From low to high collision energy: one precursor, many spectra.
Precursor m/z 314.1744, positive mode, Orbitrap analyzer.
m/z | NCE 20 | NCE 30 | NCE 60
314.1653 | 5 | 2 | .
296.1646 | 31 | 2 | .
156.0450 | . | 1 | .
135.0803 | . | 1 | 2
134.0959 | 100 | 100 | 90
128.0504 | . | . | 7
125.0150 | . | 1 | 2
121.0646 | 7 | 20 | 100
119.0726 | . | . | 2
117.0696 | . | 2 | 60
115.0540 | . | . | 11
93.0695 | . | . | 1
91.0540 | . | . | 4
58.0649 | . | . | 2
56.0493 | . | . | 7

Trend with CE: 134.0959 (C9H12N+) dominant early, 121.0646 (C8H9O+) dominant late.
{"adduct": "[M+H]+", "fragments": "296.1646 C19H22NO2+, 134.0959 C9H12N+, 121.0646 C8H9O+, 117.0696 C9H9+, 115.0540 C9H7+", "formula": "C19H23NO3", "smiles": "COc1ccc(CCC(=O)NCC(C)(O)c2ccccc2)cc1"}
